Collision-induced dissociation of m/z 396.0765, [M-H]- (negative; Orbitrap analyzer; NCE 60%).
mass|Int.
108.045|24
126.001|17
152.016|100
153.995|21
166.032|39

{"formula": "C17H19NO8S", "class": "Amino acids, peptides, and analogues", "groups": "ester; lactam; alcohol; thioether", "smiles": "C1CCOC1C1=C(C(=O)OCc2oc(=O)oc2C)N2C(=O)C(C(C)O)C2S1"}
